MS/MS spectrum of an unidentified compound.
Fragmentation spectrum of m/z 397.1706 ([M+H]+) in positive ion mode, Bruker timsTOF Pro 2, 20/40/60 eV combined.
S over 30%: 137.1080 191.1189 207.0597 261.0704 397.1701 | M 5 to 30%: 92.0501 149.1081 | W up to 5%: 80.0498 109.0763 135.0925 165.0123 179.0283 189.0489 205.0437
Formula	C21H24N4O2S
Smiles	CCN(Cc1ccccn1)C(=O)CCn1cnc2sc3c(c2c1=O)CCCC3
